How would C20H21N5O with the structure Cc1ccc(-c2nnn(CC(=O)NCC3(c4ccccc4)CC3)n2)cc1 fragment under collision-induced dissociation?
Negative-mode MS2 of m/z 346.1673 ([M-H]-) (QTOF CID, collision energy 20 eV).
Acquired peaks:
116.050 513 <C8H6N->
118.066 104 <C8H8N->
159.068 114 <C8H7N4->
173.083 999 <C9H9N4->
201.101 23
346.167 143 <C20H20N5O->
